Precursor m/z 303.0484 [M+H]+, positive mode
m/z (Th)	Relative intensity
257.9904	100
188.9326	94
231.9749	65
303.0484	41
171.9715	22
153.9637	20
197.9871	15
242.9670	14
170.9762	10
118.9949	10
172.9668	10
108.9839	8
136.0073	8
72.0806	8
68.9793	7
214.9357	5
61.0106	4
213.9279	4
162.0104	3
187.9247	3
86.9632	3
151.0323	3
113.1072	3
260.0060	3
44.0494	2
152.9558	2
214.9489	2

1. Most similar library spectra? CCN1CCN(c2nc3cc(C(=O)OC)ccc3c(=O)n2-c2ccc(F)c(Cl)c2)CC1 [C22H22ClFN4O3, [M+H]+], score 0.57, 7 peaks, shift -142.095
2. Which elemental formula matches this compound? C13H16Cl2N2S
3. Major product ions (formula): 257.9904 C11H10Cl2NS+, 242.9670 C10H7Cl2NS+, 231.9749 C9H8Cl2NS+, 188.9326 C7H3Cl2S+, 153.9637 C7H3ClS+
4. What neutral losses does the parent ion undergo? C2H7N (dimethylamine or ethylamine) to 257.9904
5. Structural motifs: tertiary amine; benzene ring; piperazine; aryl chloride
6. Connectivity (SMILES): CCN1CCN(C(=S)c2ccc(Cl)c(Cl)c2)CC1
7. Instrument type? Orbitrap ID-X, MSn scans merged into one pseudo-MS2
8. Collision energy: merged NCE 20/30/40/60
